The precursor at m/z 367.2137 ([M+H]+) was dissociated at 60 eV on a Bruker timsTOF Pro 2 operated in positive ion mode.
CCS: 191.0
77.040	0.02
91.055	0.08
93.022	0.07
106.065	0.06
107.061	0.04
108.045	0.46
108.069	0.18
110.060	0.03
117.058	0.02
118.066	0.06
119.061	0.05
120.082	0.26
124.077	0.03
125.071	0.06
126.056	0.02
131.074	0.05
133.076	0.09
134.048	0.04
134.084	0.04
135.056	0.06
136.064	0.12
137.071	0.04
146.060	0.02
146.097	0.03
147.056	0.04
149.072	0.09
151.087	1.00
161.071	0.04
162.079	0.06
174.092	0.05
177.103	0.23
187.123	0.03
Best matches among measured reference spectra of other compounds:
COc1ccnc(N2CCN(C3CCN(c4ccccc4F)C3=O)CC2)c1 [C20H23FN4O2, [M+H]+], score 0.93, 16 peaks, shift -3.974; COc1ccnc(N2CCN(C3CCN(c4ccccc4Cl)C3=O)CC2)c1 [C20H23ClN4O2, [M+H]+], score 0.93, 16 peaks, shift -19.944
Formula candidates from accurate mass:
C21H26N4O2 (+2.3 ppm), C14H23FN10O (+6.5 ppm), C26H26N2 (-8.7 ppm), C11H30N10S2 (-8.8 ppm), C21H31FO2S (+9.7 ppm); 40 CHNOPSFCl formulas within 10 ppm
Chemical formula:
C21H26N4O2
Which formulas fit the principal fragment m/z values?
177.103 C10H13N2O+; 151.087 C8H11N2O+; 120.082 C8H10N+; 108.069 C6H8N2+; 108.045 C6H6NO+
Structure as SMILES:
COc1ccnc(N2CCN(C3CCN(c4ccc(C)cc4)C3=O)CC2)c1
Compound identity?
3-[4-(4-methoxypyridin-2-yl)piperazin-1-yl]-1-(4-methylphenyl)pyrrolidin-2-one
